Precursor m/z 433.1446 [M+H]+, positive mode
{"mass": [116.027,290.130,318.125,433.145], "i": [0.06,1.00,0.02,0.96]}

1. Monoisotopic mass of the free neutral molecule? 432.1380
2. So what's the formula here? C19H21FN6O3S
3. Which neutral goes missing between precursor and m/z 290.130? C4H5N3OS
4. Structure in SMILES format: c1cc(F)ccc1CN1C(=O)NC2(CCN(CC(=O)Nc3nnc(C)s3)CC2)C1=O
5. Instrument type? Orbitrap ID-X
6. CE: NCE 20%
